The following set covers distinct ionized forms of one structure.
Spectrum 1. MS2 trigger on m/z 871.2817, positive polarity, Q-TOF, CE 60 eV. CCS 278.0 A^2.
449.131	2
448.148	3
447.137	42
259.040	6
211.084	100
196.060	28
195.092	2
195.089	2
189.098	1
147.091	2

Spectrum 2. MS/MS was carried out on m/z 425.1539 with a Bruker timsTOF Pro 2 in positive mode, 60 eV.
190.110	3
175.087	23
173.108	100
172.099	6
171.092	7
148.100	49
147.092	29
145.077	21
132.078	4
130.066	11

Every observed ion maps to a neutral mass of 424.1462 from 871.2817 as [2M+Na]+; 424.1466 from 425.1539 as [M+H]+.
1. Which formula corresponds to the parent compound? C23H24N2O4S
2. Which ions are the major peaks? from the [M+H]+ precursor, 175.087 C10H11N2O+; 173.108 C11H13N2+; 148.100 C9H12N2+; 147.092 C9H11N2+; 145.077 C9H9N2+
3. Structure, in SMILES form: O=C(C)Nc1cccc2c1N(S(=O)(=O)c1ccc(OCC)c3ccccc13)CCC2
